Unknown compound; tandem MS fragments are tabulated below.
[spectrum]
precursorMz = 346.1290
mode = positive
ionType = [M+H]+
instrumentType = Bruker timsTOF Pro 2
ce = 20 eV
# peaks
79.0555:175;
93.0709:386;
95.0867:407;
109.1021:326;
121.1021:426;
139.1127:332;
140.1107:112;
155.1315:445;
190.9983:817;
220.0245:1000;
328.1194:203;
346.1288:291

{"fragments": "220.0245 C8H8F2NO2S+; 190.9983 C7H5F2O2S+; 155.1315 C9H17NO+", "formula": "C16H21F2NO3S", "rdbe": "6", "smiles": "c1c(F)c(C)cc(S(=O)(=O)NCC2CCOC3(CCC3)C2)c1F"}
